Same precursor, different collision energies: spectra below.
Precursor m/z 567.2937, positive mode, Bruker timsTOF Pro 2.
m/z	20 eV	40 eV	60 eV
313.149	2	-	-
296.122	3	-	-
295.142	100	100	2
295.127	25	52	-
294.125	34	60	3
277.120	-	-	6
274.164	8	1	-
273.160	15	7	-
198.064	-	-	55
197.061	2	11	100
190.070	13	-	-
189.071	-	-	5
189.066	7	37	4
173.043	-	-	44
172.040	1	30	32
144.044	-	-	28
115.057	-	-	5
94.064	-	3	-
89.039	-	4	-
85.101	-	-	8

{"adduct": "[2M+Na]+", "fragments": "295.142 C16H20N2NaO2+; 189.066 C10H9N2O2+; 172.040 C10H6NO2+; 144.044 C9H6NO+", "formula": "C16H20N2O2", "smiles": "O=C(NC(C)(CC)CC)c1cc2ccccc2c(=O)[nH]1", "name": "N-(3-methylpentan-3-yl)-1-oxo-1,2-dihydroisoquinoline-3-carboxamide"}
